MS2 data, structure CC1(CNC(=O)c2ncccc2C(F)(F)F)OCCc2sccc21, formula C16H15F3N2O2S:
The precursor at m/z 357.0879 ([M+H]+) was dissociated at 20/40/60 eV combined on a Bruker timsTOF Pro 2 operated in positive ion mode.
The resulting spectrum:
[97.0119,120]
[105.0709,127]
[111.0274,511]
[125.0430,179]
[134.0196,346]
[137.0432,246]
[146.0222,588] "C6H3F3N+"
[149.0428,1000]
[155.0533,173]
[165.0614,125]
[167.0535,760]
[174.0175,231]
[191.0433,562] "C7H6F3N2O+"
[203.0434,152] "C8H6F3N2O+"
[339.0784,227] "C16H14F3N2OS+"
[357.0891,295] "C16H16F3N2O2S+"
CCS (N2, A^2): 169.8
